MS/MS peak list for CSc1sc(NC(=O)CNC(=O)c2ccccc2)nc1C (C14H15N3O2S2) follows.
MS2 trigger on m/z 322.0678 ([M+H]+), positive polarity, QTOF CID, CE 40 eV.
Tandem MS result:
# mass/charge;RA
105.0342;1.000
161.0211;0.936
145.9975;0.471
77.0390;0.179
163.0165;0.084
113.0179;0.081
143.9943;0.077
